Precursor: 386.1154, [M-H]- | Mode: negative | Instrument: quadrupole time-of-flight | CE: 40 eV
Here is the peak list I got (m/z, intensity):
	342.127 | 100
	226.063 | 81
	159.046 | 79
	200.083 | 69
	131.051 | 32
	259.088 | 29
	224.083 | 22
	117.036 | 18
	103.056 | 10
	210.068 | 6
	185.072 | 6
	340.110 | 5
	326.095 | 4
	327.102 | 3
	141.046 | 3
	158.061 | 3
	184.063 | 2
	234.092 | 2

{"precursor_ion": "C22H16N3O4-", "formula": "C22H17N3O4", "rdbe": "16", "groups": "amide, benzene ring, pyrimidine", "smiles": "Cc1cc(=O)[nH]c(-c2cccc(NC(=O)c3c(C)c4ccccc4oc3=O)c2)n1"}
